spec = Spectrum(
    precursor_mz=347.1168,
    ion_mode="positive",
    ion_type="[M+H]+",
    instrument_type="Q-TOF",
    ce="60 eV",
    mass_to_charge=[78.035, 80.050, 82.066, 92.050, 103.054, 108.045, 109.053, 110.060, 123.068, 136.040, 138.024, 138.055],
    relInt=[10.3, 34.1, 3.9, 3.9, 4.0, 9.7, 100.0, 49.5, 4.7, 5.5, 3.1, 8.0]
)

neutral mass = 346.1084
fragments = 138.055 C7H8NO2+, 136.040 C7H6NO2+, 110.060 C6H8NO+, 108.045 C6H6NO+, 103.054 C8H7+, 92.050 C6H6N+, 80.050 C5H6N+, 78.035 C5H4N+
formula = C18H19ClN2O3
rdbe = 10
smiles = CC1COC(c2cccc(Cl)c2)CN1C(=O)c1ccn(C)c(=O)c1
